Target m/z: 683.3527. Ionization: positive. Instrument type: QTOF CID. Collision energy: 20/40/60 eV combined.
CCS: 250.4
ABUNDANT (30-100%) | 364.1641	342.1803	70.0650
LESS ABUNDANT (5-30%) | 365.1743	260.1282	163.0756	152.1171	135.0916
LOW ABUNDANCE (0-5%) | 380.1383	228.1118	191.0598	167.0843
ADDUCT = [2M+H]+
FORMULA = C19H23N3O3
FRAGMENTS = 342.1803 C19H24N3O3+, 260.1282 C15H18NO3+, 70.0650 C4H8N+
SMILES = COc1cccc2c1OCC(C(=O)N1CCCC1c1cnn(C)c1)C2
NAME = 4-[1-(8-methoxy-3,4-dihydro-2H-1-benzopyran-3-carbonyl)pyrrolidin-2-yl]-1-methyl-1H-pyrazole
